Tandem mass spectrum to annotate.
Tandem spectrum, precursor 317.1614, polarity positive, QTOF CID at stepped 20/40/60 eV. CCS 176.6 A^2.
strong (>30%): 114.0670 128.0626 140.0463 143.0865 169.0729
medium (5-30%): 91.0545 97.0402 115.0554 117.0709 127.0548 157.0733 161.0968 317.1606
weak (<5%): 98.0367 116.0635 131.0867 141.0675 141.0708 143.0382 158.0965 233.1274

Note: [M+H]+ assumed; M = 317.1614 - 1.0073 = 316.1541 Da.
36 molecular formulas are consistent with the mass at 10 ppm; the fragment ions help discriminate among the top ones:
C16H20N4O3 +1.8 ppm, 100%
C10H21N8O2P +5.1 ppm, 96%
C9H17FN10O2 +6.7 ppm, 99%
C14H19F3N4O +9.6 ppm, 96%
Result: C16H20N4O3 (+1.8 ppm, RDBE 9). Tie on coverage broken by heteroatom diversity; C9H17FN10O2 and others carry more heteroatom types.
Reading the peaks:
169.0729 C6H9N4O2+, loss of C10H12O
143.0865 C11H11+, loss of C5H10N4O3
140.0463 C5H6N3O2+, loss of C11H15NO
128.0626 C10H8+, loss of C6H13N4O3
127.0548 C10H7+, loss of C6H14N4O3
115.0554 C9H7+, loss of C7H14N4O3
114.0670 C4H8N3O+, loss of C12H13NO2
Cleaved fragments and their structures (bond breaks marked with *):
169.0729 *CNC(=O)NCc1noc(C)n1
140.0463 *C(=O)NCc1noc(C)n1
114.0670 *NCc1noc(C)n1
Solution: 3-[(5-methyl-1,2,4-oxadiazol-3-yl)methyl]-1-{[(2R,3S)-2-phenyloxolan-3-yl]methyl}urea (C16H20N4O3), SMILES Cc1nc(CNC(=O)NCC2CCOC2c2ccccc2)no1.
